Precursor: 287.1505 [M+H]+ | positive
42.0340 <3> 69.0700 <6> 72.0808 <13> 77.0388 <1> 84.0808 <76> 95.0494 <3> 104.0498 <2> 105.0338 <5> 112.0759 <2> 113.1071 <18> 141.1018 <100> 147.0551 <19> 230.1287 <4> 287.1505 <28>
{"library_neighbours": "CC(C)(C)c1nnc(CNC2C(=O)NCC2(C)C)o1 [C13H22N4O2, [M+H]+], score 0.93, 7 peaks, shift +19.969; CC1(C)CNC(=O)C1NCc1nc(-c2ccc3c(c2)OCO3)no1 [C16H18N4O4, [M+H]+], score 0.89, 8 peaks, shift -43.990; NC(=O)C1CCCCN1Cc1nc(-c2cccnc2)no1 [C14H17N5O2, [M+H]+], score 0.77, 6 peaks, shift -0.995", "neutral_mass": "286.1430", "candidate_formulas": "C15H18N4O2 (+0.9 ppm), C8H18N10S (-1.5 ppm), C12H22ClF3N2 (+3.0 ppm); 11 CHNOPSFCl formulas within 5 ppm", "formula": "C15H18N4O2", "fragments": "230.1287 C13H16N3O+; 147.0551 C8H7N2O+; 141.1018 C7H13N2O+; 113.1071 C6H13N2+; 95.0494 C6H7O+; 84.0808 C5H10N+; 72.0808 C4H10N+; 69.0700 C5H9+", "groups": "lactam, secondary amine, benzene ring", "smiles": "CC1(C)CNC(=O)C1NCc1nnc(-c2ccccc2)o1", "instrument": "Orbitrap ID-X", "collision_energy": "merged NCE 20/30/60"}
